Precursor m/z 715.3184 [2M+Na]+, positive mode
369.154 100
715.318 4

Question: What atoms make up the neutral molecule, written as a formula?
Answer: C17H22N4O4
Question: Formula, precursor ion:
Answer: C34H44N8NaO8+
Question: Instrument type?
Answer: Bruker timsTOF Pro 2
Question: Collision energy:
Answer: 20 eV
Question: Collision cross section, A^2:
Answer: 246.0
